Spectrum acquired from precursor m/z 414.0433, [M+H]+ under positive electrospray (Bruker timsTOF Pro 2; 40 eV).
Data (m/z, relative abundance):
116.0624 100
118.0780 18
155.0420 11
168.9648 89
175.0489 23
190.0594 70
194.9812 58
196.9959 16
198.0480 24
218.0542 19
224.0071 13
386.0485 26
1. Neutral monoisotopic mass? 413.0351
2. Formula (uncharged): C17H15BrF3N3O
3. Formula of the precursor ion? C17H16BrF3N3O+
4. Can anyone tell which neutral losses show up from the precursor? CO (carbon monoxide) to 386.0485
5. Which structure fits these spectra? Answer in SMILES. C1CC1(C(=O)N1CCc2[nH]nc(C(F)(F)F)c2C1)c1ccc(Br)cc1
6. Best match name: 5-[1-(4-bromophenyl)cyclopropanecarbonyl]-3-(trifluoromethyl)-1H,4H,5H,6H,7H-pyrazolo[4,3-c]pyridine
